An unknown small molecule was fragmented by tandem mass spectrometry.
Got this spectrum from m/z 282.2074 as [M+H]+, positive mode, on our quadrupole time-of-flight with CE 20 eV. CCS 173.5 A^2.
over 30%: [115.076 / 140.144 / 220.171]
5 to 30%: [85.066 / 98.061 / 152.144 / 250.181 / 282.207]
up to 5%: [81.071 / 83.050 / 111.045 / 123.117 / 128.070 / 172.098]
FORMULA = C16H27NO3
GROUPS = amide; methoxy
SMILES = C1CC(OC)(C(=O)NC2CC2C2CCCCC2)CCO1
